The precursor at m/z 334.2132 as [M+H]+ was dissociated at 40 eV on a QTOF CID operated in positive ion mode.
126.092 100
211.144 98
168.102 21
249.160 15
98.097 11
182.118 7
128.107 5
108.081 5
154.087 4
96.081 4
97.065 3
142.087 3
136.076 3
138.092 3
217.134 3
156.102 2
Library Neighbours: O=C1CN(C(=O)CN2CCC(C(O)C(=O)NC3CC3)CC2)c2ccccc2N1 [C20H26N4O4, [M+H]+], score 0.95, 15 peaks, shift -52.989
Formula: C18H27N3O3
Precursor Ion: C18H28N3O3+
Fragments: 249.160 C14H21N2O2+; 211.144 C11H19N2O2+; 168.102 C9H14NO2+; 126.092 C7H12NO+; 98.097 C6H12N+
Smiles: O=C(NC1CC1)C(O)C1CCN(Cc2noc3c2CCCC3)CC1
